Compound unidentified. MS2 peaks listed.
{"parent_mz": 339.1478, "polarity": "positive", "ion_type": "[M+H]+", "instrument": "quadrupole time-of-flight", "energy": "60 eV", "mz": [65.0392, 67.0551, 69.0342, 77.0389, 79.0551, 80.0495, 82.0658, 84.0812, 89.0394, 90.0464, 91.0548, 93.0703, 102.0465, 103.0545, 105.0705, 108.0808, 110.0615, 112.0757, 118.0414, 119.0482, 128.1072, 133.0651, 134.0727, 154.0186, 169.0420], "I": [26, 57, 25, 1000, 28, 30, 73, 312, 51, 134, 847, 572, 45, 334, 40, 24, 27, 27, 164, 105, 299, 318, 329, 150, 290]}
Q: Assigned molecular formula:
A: C17H23ClN2O3
Q: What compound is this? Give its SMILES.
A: COc1ccc(CCNC(=O)N2C3CCC2CC(O)C3)c(Cl)c1
